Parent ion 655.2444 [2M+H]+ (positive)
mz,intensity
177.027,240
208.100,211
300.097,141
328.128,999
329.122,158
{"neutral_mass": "327.1195", "formula": "C15H16F3N3O2", "fragments": "177.027 C6H4F3N2O+", "smiles": "CCOc1cc(NC(=O)c2cnn(CC(F)(F)F)c2)ccc1C", "instrument": "Bruker timsTOF Pro 2", "collision_energy": "60 eV", "ccs": "244.6"}
